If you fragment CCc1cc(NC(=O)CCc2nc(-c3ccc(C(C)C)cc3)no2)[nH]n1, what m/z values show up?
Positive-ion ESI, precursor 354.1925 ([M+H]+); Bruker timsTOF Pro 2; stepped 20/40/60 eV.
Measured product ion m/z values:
- tall, above 30% of base peak: 112.0872 [C5H10N3+]; 148.0873 [C8H10N3+]; 166.0980 [C8H12N3O+]; 173.0715 [C10H9N2O+]; 194.0929; 201.0663 [C11H9N2O2+]
- medium, 5-30%: 156.0447 [C10H6NO+]; 243.1134 [C14H15N2O2+]; 354.1932 [C19H24N5O2+]
CCS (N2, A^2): 192.7
